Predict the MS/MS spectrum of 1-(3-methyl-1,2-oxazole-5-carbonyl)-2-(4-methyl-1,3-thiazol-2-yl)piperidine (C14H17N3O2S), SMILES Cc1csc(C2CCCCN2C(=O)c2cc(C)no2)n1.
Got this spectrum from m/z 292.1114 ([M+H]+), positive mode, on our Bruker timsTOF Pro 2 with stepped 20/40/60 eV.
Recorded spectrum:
strong (>30%): 82.0289 110.0243 179.0821 292.1121
medium (5-30%): 100.0219 112.0220 137.0297 138.0375 139.0457 150.0376 166.0691 193.0975 223.0540
weak (<5%): 72.0028 73.0108 114.0368 151.0446 152.0525 193.0796 274.1010
